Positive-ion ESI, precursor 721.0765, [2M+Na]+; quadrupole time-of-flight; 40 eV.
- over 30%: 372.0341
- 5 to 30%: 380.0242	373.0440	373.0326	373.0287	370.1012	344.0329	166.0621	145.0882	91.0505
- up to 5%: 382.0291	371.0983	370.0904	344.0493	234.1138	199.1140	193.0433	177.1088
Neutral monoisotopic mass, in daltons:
349.0442
Q: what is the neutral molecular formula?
C16H15NO4S2
SMILES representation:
O=C(O)Cc1ccc(S(=O)(=O)N2CC3(CC3)c3ccccc32)s1
